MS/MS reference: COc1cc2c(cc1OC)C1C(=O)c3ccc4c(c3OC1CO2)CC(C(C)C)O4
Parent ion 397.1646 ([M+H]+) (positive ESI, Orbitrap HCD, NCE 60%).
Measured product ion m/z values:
159.044 100 C10H7O2+
191.070 50 C11H11O3+
179.070 48 C10H11O3+
151.075 48 C9H11O2+
149.023 45 C8H5O3+
167.034 38
192.078 36 C11H12O3+
135.044 35 C8H7O2+
215.107 28 C14H15O2+
177.055 28 C10H9O3+
139.075 27 C8H11O2+
161.060 13 C10H9O2+
124.052 12 C7H8O2+
162.068 12 C10H10O2+
133.065 12 C9H9O+
187.039 11 C11H7O3+
